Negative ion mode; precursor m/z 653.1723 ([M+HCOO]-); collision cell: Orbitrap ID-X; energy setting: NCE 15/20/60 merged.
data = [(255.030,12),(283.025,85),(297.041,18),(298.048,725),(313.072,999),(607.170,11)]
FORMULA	C28H32O15
NP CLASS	Shikimates and Phenylpropanoids; Isoflavonoids
NAME	Kakkalide
SMILES	COc1ccc(-c2coc3cc(OC4OC(COC5OCC(O)C(O)C5O)C(O)C(O)C4O)c(OC)c(O)c3c2=O)cc1
MAIN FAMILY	Fabaceae
